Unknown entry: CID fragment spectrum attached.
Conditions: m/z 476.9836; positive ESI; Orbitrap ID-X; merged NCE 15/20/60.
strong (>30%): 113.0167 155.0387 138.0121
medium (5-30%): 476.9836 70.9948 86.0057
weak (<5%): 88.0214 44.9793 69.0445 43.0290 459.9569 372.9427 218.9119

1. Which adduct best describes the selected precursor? [M+H]+
2. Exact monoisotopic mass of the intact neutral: 475.9758
3. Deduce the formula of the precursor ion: C14H18BrN6O2S3+
4. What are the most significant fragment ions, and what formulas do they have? 155.0387 C5H7N4S+, 138.0121 C5H4N3S+, 113.0167 C4H5N2S+, 86.0057 C3H4NS+, 70.9948 C3H3S+
5. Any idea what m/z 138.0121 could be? C5H4N3S+
6. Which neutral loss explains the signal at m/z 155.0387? C9H11BrN2O2S2
7. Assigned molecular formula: C14H17BrN6O2S3
8. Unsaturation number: 9
9. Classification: Benzenoids > Benzene and substituted derivatives > Benzenesulfonamides
10. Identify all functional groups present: sulfonamide; guanidine; thioether; benzene ring; thiazole; aryl bromide
11. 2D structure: N(C=NCCSCc1csc(N=C(N)N)n1)S(=O)(=O)c1ccc(Br)cc1
12. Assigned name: Ebrotidine
